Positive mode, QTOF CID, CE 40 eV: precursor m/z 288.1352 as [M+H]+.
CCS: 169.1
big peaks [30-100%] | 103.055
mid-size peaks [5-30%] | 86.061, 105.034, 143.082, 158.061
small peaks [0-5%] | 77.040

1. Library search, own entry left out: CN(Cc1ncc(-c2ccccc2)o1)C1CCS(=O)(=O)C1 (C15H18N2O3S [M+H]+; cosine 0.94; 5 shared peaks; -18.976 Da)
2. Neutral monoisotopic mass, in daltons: 287.1270
3. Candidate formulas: C9H23Cl2N5O (-0.1 ppm), C15H17N3O3 (+3.2 ppm), C12H21ClF3NO (+5.4 ppm), C15H17F4N (-6.2 ppm), C10H17F4N3O2 (+7.8 ppm); 27 CHNOPSFCl formulas within 10 ppm
4. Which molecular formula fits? C15H17N3O3
5. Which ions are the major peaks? 158.061 C10H8NO+, 143.082 C6H11N2O2+, 86.061 C4H8NO+
6. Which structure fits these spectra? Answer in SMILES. c1cccc(-c2cnc(CN3CC(O)CC3C(N)=O)o2)c1
